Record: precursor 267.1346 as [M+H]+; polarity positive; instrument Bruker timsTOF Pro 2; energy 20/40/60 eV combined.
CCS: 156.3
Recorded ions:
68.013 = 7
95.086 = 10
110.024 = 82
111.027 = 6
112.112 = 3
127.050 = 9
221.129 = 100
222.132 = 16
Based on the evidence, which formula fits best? C13H18N2O4
Give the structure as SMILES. Cc1ocnc1C(=O)NC1(C(=O)O)CCC(C)CC1
